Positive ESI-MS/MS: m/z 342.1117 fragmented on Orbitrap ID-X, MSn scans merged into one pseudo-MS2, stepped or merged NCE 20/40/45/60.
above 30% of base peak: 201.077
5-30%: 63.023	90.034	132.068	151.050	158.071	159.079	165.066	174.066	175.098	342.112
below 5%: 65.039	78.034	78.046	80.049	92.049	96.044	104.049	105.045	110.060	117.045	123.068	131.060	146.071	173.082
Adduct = [M+H]+
Formula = C17H16ClN5O
Smiles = O=C(NCc1cccc(Cl)c1)NCc1ccnc(-n2ccnc2)c1
